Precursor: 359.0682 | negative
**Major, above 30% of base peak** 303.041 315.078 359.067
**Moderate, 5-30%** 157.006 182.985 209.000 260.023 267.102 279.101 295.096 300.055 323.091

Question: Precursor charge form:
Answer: [M-H]-
Question: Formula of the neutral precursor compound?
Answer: C19H17ClO5
Question: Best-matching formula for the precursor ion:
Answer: C19H16ClO5-
Question: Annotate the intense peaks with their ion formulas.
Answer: 315.078 C18H16ClO3-, 303.041 C16H12ClO4-, 300.055 C17H13ClO3-, 295.096 C18H15O4-, 279.101 C18H15O3-
Question: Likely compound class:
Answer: Phenylpropanoids and polyketides / Depsides and depsidones
Question: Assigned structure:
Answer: CC=C(C)c1cc(O)c(C)c2c1Oc1cc(O)c(Cl)c(C)c1C(=O)O2
Question: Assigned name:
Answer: 2-Chlorounguinol
Question: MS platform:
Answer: Orbitrap ID-X
Question: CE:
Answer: 30% (normalized)
